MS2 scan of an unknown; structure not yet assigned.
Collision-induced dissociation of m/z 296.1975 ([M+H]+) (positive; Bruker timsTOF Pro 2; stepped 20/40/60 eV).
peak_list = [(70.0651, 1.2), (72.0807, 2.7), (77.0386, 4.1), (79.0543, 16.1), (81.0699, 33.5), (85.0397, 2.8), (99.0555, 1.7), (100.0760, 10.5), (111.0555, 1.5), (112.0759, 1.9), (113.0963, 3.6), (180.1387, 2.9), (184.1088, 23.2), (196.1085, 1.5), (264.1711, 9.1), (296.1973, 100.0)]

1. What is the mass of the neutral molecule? 295.1896
2. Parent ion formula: C15H26N3O3+
3. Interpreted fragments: 264.1711 C14H22N3O2+; 184.1088 C8H14N3O2+; 100.0760 C5H10NO+; 81.0699 C6H9+; 79.0543 C6H7+
4. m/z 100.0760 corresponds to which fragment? C5H10NO+
5. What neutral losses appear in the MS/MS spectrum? CH4O (methanol) to 264.1711
6. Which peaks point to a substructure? 100.0760 = methylene-morpholinium
7. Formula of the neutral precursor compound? C15H25N3O3
8. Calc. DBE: 5
9. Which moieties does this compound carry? methoxy; tertiary amine; morpholine
10. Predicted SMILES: COCC1(CN2CC(C)OC(c3nnc(C)o3)C2)CCC1
